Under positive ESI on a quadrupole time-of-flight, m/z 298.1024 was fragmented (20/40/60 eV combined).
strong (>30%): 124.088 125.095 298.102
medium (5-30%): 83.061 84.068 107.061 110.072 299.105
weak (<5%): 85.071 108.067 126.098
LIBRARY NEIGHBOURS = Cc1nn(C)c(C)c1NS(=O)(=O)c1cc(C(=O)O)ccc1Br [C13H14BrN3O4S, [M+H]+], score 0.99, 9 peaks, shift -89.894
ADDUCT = [M+H]+
FORMULA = C13H16FN3O2S
PRECURSOR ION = C13H17FN3O2S+
FRAGMENTS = 107.061 C6H7N2+
SMILES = Cc1cc(F)ccc1S(=O)(=O)Nc1c(C)nn(C)c1C
NAME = 4-fluoro-2-methyl-N-(1,3,5-trimethyl-1H-pyrazol-4-yl)benzene-1-sulfonamide
